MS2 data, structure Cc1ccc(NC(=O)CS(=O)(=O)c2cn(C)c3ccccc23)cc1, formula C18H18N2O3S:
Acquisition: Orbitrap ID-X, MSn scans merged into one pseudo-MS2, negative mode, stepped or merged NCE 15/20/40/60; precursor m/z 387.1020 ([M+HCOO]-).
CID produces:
strong (>30%): 208.0435 [C10H10NO2S-] 341.0963 [C18H17N2O3S-]
medium (5-30%): 63.9623 [O2S-] 76.9702 [CHO2S-] 129.0584 [C9H7N-] 144.0818
weak (<5%): 44.9978 78.9858 [CH3O2S-] 130.0663 [C9H8N-]
